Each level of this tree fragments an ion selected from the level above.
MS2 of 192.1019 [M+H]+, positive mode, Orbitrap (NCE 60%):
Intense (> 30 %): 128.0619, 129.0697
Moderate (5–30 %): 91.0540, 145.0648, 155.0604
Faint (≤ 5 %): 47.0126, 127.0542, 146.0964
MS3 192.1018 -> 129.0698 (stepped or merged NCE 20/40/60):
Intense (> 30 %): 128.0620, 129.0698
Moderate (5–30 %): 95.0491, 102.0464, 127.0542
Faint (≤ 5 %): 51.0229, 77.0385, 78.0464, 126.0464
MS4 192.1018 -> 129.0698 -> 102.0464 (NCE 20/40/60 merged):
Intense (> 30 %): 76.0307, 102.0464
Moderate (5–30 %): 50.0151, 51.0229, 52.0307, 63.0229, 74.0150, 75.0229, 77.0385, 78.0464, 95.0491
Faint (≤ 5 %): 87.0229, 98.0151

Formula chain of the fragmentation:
C11H14NO2+ -(CH5NO2)-> C10H9+ -(C2H3)-> C8H6+
Which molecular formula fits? C11H13NO2
Deduced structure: NC1(C(=O)O)CCc2ccccc2C1
Give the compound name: 2-Aminotetralin-2-carboxylic acid
